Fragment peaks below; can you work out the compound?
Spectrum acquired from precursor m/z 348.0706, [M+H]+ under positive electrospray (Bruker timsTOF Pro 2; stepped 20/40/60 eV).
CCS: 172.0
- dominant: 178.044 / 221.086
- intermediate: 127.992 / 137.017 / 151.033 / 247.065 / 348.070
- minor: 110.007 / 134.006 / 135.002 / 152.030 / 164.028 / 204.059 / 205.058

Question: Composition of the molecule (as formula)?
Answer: C13H13N7OS2
Question: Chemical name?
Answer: N-(1,2,5-thiadiazol-3-yl)-4-{thieno[2,3-d]pyrimidin-4-yl}piperazine-1-carboxamide
Question: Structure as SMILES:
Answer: O=C(Nc1cnsn1)N1CCN(c2ncnc3sccc23)CC1
